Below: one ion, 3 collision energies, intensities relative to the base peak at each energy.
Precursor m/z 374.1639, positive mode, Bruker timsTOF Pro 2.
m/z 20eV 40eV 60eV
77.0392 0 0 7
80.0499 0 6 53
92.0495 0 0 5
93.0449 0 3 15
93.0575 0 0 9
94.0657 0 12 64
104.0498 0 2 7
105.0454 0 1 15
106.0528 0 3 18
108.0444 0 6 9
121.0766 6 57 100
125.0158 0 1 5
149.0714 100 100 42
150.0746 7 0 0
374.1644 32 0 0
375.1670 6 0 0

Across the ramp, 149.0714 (C8H9N2O+) is the base peak at the low end and 121.0766 (C7H9N2+) at the high end.
Question: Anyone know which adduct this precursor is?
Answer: [M+H]+
Question: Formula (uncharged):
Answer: C20H24ClN3O2
Question: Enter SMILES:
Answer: Cn1cc(C(=O)NCC2(c3cccc(Cl)c3)CCOCC2)c(C2CC2)n1
Question: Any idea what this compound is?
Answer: N-{[4-(3-chlorophenyl)oxan-4-yl]methyl}-3-cyclopropyl-1-methyl-1H-pyrazole-4-carboxamide
